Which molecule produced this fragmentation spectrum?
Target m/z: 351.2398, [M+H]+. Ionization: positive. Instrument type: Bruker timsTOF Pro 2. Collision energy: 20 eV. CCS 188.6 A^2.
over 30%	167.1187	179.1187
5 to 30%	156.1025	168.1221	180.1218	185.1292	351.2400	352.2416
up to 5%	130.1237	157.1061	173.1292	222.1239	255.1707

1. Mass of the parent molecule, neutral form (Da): 350.2318
2. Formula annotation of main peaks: 255.1707 C13H23N2O3+; 185.1292 C9H17N2O2+; 179.1187 C10H15N2O+; 167.1187 C9H15N2O+; 156.1025 C8H14NO2+
3. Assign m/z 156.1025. C8H14NO2+
4. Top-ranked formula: C18H30N4O3
5. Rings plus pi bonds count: 6
6. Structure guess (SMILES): CCn1nccc1C1OCCC1CNC(=O)N1CC(C)OC(C)(C)C1
7. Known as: N-{[(2R,3S)-2-(1-ethyl-1H-pyrazol-5-yl)oxolan-3-yl]methyl}-2,2,6-trimethylmorpholine-4-carboxamide
